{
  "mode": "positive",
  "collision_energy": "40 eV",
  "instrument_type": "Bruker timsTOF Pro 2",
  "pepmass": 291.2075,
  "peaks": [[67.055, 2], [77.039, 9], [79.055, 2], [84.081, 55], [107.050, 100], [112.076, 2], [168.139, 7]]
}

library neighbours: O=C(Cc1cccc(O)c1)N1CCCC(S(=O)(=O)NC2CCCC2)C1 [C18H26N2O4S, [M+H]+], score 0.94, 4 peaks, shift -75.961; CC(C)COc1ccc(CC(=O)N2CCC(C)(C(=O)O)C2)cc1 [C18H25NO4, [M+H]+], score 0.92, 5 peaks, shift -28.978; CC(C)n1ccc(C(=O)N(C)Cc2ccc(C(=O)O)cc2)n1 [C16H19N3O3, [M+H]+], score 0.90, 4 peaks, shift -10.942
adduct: [M+H]+
candidate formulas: C14H27FN2O3 (-1.2 ppm), C17H26N2O2 (+2.7 ppm), C12H27ClN6 (+5.7 ppm), C10H23FN8O (+8.1 ppm); 9 CHNOPSFCl formulas within 10 ppm
formula: C17H26N2O2
fragments: 168.139 C10H18NO+; 107.050 C7H7O+; 84.081 C5H10N+; 77.039 C6H5+
smiles: CC(C)CNC(=O)C1(NCc2ccc(O)cc2)CCCC1
name: 1-{[(4-hydroxyphenyl)methyl]amino}-N-(2-methylpropyl)cyclopentane-1-carboxamide
